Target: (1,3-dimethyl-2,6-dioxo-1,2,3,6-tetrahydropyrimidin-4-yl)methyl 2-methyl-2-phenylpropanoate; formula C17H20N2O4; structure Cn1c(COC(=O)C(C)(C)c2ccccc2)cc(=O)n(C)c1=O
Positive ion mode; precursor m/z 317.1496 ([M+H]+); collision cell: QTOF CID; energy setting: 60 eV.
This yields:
79.054 36
84.045 32
91.054 999
97.052 21
103.055 22
119.086 97
125.071 181
131.086 34
154.074 20
CCS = 168.6
